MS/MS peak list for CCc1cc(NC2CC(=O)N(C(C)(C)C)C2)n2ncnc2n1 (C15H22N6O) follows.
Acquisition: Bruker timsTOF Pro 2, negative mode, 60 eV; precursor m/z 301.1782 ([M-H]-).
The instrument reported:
83.037:100 93.021:2 119.035:3[C5H3N4-] 120.056:9 121.052:19[C5H5N4-] 132.031:5[C5H2N5-] 133.052:5[C6H5N4-] 135.068:4[C6H7N4-] 147.067:6[C7H7N4-] 161.083:2[C8H9N4-] 162.078:20[C7H8N5-]
Ion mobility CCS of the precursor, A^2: 181.2
